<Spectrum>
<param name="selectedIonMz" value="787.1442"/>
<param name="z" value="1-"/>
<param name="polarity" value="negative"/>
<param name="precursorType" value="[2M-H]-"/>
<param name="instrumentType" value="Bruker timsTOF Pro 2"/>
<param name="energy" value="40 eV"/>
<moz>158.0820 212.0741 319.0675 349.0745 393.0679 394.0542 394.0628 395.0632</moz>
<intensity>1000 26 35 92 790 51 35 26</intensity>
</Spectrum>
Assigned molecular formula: C18H19ClN2O4S
Formula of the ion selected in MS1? C36H37Cl2N4O8S2-
Exercise: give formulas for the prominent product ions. 319.0675 C16H16ClN2OS-; 158.0820 C7H12NO3-
Canonical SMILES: O=C(O)CN(C(=O)Cc1csc(-c2ccccc2Cl)n1)C1CCOCC1
